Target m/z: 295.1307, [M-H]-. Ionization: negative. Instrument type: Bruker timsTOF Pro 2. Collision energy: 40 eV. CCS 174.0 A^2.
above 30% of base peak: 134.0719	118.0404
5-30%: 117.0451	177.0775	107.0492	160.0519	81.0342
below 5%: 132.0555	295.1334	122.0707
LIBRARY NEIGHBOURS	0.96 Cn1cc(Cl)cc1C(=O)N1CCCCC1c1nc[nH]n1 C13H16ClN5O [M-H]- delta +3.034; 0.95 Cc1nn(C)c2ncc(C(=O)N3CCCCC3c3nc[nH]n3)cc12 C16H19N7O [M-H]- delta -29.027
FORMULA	C15H16N6O
FRAGMENTS	177.0775 C8H9N4O-; 160.0519 C8H6N3O-; 134.0719 C7H8N3-; 132.0555 C7H6N3-; 118.0404 C6H4N3-; 117.0451 C7H5N2-; 81.0342 C5H5O-
SMILES	c12ccccn1cc(C(=O)N1CCCCC1c1nc[nH]n1)n2
NAME	1-{imidazo[1,2-a]pyridine-2-carbonyl}-2-(1H-1,2,4-triazol-3-yl)piperidine
